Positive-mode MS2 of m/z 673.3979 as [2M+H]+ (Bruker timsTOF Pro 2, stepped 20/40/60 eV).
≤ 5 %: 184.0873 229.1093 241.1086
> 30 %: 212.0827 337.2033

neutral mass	336.1950
formula	C20H24N4O
rdbe	11
groups	amide, aniline nitrogen, benzene ring
smiles	Cc1ccc(Nc2cccc(C(=O)N3CCC3C3CCCC3)c2)nn1
name	N-[3-(2-cyclopentylazetidine-1-carbonyl)phenyl]-6-methylpyridazin-3-amine
